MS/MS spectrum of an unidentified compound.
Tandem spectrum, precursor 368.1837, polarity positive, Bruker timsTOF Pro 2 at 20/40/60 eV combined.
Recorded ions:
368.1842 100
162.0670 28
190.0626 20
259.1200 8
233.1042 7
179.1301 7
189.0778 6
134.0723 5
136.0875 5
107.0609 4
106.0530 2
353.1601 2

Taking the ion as [M+H]+, the neutral mass is 368.1837 - 1.0073 = 367.1764 Da.
Formula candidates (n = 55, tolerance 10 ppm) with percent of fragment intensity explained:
C13H24F3N7S -0.5 ppm, 100%
C15H22FN7O3 -1.1 ppm, 100%
C15H30NO7P +1.2 ppm, 100%
C18H21N7O2 +2.0 ppm, 100%
C17H25N3O6 +5.7 ppm, 100%
Coverage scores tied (C18H21N7O2, C17H25N3O6); formula set to C18H21N7O2 (+2.0 ppm, RDBE 12).
Product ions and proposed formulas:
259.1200 C13H15N4O2+, loss of C5H7N3
233.1042 C11H13N4O2+, loss of C7H9N3
190.0626 C9H8N3O2+, loss of C9H14N4
189.0778 C9H9N4O+, loss of C9H13N3O
179.1301 C9H15N4+, loss of C9H7N3O2
162.0670 C8H8N3O+, loss of C10H14N4O
136.0875 C7H10N3+, loss of C11H12N4O2
134.0723 C7H8N3+, loss of C11H14N4O2
107.0609 C6H7N2+, loss of C12H15N5O2
Fragment-to-structure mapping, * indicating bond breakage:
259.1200 *CCN(CC*)C(=O)c1cc(C)nc2c1c(=O)[nH]n2C
190.0626 *C(=O)c1cc(C)nc2c1c(=O)[nH]n2C
189.0778 *C(=O)N1CCN(c2ccnc(*)n2)CC1
179.1301 *N1CCN(c2ccnc(C)n2)CC1
The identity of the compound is Cc1cc(C(=O)N2CCN(c3ccnc(C)n3)CC2)c2c(=O)[nH]n(C)c2n1, formula C18H21N7O2.
